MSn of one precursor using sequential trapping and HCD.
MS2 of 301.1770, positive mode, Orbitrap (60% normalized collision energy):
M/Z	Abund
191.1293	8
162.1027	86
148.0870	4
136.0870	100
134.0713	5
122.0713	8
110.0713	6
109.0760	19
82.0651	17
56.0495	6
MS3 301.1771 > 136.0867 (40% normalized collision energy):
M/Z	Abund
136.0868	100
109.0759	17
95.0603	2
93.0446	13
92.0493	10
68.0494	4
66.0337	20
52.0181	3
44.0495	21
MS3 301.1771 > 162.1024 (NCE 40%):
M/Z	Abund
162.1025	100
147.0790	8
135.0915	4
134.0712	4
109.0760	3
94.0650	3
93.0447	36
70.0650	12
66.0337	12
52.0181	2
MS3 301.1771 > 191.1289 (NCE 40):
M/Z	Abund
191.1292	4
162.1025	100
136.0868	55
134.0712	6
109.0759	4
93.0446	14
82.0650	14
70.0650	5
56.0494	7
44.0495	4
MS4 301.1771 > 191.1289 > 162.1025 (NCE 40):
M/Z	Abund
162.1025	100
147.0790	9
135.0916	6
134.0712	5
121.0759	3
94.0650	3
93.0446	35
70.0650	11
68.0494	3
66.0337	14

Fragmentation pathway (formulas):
C15H21N6O+ -(C8H11N3O)-> C7H10N3+
C15H21N6O+ -(C6H9N3O)-> C9H12N3+
C15H21N6O+ -(C5H6N2O)-> C10H15N4+ -(CH3N)-> C9H12N3+
Q: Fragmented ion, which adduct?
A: [M+H]+
Q: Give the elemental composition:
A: C15H20N6O
Q: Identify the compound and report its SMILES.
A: Cc1cc(N2CCN(Cc3nnc(C4CC4)o3)CC2)ncn1
